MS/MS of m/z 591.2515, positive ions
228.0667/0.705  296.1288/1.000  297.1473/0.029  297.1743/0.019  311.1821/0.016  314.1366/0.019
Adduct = [2M+H]+
Formula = C15H18FNO4
Smiles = O=C(O)Cc1ccc(NC(=O)COC2CCCC2)cc1F
Instrument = Bruker timsTOF Pro 2
Collision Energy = 20 eV
Ccs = 236.5
